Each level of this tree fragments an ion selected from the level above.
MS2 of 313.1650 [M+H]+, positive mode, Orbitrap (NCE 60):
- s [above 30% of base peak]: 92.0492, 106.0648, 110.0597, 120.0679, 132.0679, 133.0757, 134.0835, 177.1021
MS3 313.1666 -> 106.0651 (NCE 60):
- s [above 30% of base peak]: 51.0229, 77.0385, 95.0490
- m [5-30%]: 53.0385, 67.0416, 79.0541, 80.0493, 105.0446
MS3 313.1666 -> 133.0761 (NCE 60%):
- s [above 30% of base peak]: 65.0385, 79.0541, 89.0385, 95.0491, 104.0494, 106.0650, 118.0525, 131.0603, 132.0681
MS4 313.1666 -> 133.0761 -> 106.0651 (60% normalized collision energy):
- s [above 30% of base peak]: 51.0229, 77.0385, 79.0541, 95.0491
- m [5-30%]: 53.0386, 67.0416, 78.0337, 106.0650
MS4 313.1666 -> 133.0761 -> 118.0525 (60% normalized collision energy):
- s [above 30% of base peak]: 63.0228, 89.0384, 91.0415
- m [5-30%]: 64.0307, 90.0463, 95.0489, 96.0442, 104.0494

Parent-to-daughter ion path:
C17H21N4O2+ -(C9H12N2O2)-> C8H9N2+ -(CHN)-> C7H8N+
C17H21N4O2+ -(C9H12N2O2)-> C8H9N2+ -(CH3)-> C7H6N2+
FORMULA	C17H20N4O2
SMILES	Cc1cccc(C(=O)NCc2cccc(N3CCOCC3)n2)n1
